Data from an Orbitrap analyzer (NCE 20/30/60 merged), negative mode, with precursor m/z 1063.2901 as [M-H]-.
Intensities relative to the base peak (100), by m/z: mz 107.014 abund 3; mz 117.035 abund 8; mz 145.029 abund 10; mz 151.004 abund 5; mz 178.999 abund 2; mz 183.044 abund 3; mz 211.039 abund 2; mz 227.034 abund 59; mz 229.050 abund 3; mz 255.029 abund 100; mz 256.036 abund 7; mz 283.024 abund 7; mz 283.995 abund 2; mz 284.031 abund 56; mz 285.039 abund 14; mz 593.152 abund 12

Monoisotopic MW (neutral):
1064.3009
Formula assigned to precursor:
C48H55O27-
Can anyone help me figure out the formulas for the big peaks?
593.152 C27H29O15-; 151.004 C7H3O4-; 145.029 C9H5O2-; 117.035 C8H5O-
Propose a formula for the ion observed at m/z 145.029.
C9H5O2-
Anyone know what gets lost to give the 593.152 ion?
C21H26O12
List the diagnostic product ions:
151.004 = flavonoid A-ring RDA ion (1,3A-)
Which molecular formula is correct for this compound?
C48H56O27
What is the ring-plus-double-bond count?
21
How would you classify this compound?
Flavonoids / Flavonoid glycosides
Natural-product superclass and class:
Shikimates and Phenylpropanoids / Flavonoids / Flavonols
Detected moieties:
ester; phenol; alcohol; glycoside; benzene ring
Structure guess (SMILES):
CC1OC(OC2C(Oc3c(-c4ccc(O)cc4)oc4cc(OC5OC(CO)C(O)C(OC6OC(CO)C(O)C(O)C6O)C5OC(=O)C=Cc5ccc(O)cc5)cc(O)c4c3=O)OC(CO)C(O)C2O)C(O)C(O)C1O
